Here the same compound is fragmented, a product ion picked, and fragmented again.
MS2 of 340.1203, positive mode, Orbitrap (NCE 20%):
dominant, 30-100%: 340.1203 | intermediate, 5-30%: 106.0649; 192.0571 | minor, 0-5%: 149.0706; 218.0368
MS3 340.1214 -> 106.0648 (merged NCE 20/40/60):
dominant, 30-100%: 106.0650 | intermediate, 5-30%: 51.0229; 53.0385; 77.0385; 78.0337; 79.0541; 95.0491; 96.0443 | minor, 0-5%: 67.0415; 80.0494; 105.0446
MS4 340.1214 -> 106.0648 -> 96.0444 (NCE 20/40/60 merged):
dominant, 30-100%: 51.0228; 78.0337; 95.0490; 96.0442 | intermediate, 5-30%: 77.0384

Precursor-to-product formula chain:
C19H19ClN3O+ -(C12H11ClN2O)-> C7H8N+
1. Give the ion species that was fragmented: [M+H]+
2. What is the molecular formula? C19H18ClN3O
3. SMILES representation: n1cccc(C(C)NC(=O)c2cc(-c3ccc(Cl)cc3)cn2C)c1
4. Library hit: 4-(4-CHLOROPHENYL)-1-METHYL-N-[1-(PYRIDIN-3-YL)ETHYL]-1H-PYRROLE-2-CARBOXAMIDE
